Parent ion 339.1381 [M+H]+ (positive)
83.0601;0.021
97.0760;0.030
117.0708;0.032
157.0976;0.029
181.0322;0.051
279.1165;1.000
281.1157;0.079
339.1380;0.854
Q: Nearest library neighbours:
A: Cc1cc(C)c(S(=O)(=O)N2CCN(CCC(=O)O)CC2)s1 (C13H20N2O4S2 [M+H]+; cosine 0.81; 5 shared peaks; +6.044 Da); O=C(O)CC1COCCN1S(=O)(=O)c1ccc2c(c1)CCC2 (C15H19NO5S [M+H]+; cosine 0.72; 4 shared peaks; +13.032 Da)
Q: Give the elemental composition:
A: C16H22N2O4S
Q: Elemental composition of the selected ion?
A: C16H23N2O4S+
Q: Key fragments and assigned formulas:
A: 279.1165 C14H19N2O2S+, 181.0322 C9H9O2S+, 117.0708 C9H9+
Q: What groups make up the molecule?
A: amide; methoxy; sulfonamide; benzene ring; piperazine
Q: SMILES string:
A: COCC(=O)N1CCN(S(=O)(=O)c2ccc3c(c2)CCC3)CC1
Q: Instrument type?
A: Bruker timsTOF Pro 2
Q: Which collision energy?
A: 20 eV
Q: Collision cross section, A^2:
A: 179.1
